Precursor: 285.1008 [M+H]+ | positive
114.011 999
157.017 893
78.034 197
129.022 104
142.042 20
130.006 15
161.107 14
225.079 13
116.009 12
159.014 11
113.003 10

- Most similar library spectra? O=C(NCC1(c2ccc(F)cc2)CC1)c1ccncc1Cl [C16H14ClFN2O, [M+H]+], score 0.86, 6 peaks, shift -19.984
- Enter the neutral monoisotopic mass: 284.0928
- Possible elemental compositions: C13H17ClN2O3 (+2.7 ppm), C11H19ClF2N2S (+3.4 ppm), C11H21FO3S2 (+6.7 ppm), C14H12N4O3 (+9.1 ppm), C7H15F2N6O2P (-9.5 ppm); 32 CHNOPSFCl formulas within 10 ppm
- Top-ranked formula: C13H17ClN2O3
- Major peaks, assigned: 157.017 C6H6ClN2O+, 129.022 C5H6ClN2+, 114.011 C5H5ClN+, 78.034 C5H4N+
- Elucidated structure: CCC(CC)(CC(=O)O)NC(=O)c1ccncc1Cl
- Identify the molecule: 3-[(3-chloropyridin-4-yl)formamido]-3-ethylpentanoic acid
- Instrument: Bruker timsTOF Pro 2
- Which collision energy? 40 eV
- Collision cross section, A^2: 167.4
